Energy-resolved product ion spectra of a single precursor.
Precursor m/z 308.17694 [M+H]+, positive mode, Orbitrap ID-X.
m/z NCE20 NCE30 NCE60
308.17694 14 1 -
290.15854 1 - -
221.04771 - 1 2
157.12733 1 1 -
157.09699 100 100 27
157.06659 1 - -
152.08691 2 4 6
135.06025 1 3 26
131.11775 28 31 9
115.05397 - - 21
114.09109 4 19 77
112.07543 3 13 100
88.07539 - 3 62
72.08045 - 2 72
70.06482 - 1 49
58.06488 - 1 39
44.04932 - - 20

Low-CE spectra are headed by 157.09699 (C7H13N2O2+); high-CE spectra are headed by 112.07543 (C6H10NO+).
For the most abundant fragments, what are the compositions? 157.09699 C7H13N2O2+, 135.06025 C9H8F+, 131.11775 C6H15N2O+, 115.05397 C9H7+, 114.09109 C6H12NO+, 112.07543 C6H10NO+, 88.07539 C4H10NO+, 72.08045 C4H10N+. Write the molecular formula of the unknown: C16H22FN3O2. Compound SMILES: N(C(=O)NCC1CN(C)CCO1)C1CC1c1cccc(F)c1.
